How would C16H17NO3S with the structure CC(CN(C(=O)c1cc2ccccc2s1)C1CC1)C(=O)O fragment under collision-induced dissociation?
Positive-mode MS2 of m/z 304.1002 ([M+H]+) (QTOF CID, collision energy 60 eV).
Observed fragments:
89.039(0.957),133.011(1.000),161.007(0.744)
